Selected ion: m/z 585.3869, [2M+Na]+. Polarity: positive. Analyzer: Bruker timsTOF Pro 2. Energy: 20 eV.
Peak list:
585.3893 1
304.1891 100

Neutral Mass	281.1991
Formula	C16H27NO3
Precursor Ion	C32H54N2NaO6+
Fragments	304.1891 C16H27NNaO3+
